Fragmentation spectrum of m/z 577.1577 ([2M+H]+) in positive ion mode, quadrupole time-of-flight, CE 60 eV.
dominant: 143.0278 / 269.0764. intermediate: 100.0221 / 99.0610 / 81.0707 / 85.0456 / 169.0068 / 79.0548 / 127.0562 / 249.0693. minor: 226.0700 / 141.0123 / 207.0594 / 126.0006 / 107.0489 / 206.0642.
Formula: C12H14F2N2O2S
Fragments: 249.0693 C12H13N2O2S+; 169.0068 C6H5N2O2S+; 143.0278 C5H7N2OS+; 100.0221 C4H6NS+; 99.0610 C6H8F+; 85.0456 C5H6F+; 81.0707 C6H9+; 79.0548 C6H7+
Rdbe: 6
Smiles: NC(=O)c1cc(NC(=O)CC2CCCC2(F)F)cs1
